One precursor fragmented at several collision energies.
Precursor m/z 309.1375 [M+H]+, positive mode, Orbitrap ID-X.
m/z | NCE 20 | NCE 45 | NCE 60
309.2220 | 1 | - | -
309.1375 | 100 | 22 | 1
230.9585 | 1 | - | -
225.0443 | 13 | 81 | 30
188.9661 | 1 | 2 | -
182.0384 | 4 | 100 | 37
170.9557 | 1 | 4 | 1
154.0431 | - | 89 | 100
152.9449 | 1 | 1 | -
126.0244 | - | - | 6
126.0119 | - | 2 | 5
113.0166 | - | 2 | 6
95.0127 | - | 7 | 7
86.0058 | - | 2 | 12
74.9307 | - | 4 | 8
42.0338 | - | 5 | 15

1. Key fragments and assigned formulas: 225.0443 C8H9N4O2S+
2. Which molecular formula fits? C14H20N4O2S
3. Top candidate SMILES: CCCCCCn1c(=O)c2c(nc3n2CCS3)n(C)c1=O
4. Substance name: 3-hexyl-1-methyl-6,7-dihydro[1,3]thiazolo[2,3-f]purine-2,4(1H,3H)-dione
